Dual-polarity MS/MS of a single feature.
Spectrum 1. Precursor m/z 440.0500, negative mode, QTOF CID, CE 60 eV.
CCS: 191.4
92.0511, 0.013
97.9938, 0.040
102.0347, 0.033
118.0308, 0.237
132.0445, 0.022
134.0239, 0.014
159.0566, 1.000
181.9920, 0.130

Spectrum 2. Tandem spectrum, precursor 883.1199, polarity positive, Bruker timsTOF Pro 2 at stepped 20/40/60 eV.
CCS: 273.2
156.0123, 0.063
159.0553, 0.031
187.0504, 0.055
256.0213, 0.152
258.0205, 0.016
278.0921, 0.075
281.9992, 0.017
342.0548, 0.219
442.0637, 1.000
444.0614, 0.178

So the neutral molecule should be 441.0573 from 440.0500 as [M-H]-, 441.0563 from 883.1199 as [2M+H]+.
Formula	C19H15N5O4S2
Fragments	from the [2M+H]+ precursor, 442.0637 C19H16N5O4S2+; 278.0921 C16H12N3O2+; 187.0504 C10H7N2O2+; 159.0553 C9H7N2O+; 156.0123 C6H6NO2S+
Smiles	O=C(Cc1n[nH]c(=O)c2ccccc12)Nc1ccc(S(=O)(=O)Nc2nccs2)cc1
